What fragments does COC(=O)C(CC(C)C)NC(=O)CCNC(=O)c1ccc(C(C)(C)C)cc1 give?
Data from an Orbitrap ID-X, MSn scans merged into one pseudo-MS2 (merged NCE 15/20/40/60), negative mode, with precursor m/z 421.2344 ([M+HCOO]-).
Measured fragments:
41.998 = 18.7 CNO-
44.998 = 41.8 CHO2-
81.022 = 2.9 C4H3NO-
110.097 = 4.3 C7H12N-
138.092 = 2.3 C8H12NO-
154.087 = 8.1 C8H12NO2-
166.087 = 55.3 C9H12NO2-
176.107 = 100.0 C11H14NO-
299.211 = 13.1 C19H27N2O-
343.201 = 69.6 C20H27N2O3-
375.226 = 19.7 C21H31N2O4-
